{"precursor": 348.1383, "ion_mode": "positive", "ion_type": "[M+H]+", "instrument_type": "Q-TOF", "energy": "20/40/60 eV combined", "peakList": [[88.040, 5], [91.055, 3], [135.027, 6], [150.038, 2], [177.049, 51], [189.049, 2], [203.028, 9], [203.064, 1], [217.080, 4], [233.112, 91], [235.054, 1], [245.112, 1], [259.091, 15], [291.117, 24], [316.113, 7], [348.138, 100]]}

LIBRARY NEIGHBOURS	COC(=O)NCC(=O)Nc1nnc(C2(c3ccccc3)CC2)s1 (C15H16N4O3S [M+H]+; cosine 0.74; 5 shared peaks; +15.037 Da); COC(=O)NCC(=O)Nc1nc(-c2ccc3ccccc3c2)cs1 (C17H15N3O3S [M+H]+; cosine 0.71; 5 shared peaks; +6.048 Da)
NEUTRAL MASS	347.1304
CANDIDATE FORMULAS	C17H19ClFN5 (-0.8 ppm), C17H21N3O3S (+1.9 ppm), C9H25N5O5S2 (+3.8 ppm), C19H22ClNO3 (+6.3 ppm), C13H17N9OS (+9.6 ppm); 71 CHNOPSFCl formulas within 10 ppm
FORMULA	C17H21N3O3S
FRAGMENTS	316.113 C16H18N3O2S+, 259.091 C14H15N2OS+, 233.112 C13H17N2S+, 217.080 C12H13N2S+, 203.028 C10H7N2OS+, 177.049 C9H9N2S+, 88.040 C3H6NO2+
GROUPS	amide, methoxy, carbamate, benzene ring, thiazole
SMILES	COC(=O)NCC(=O)Nc1nc(-c2ccc(C(C)(C)C)cc2)cs1
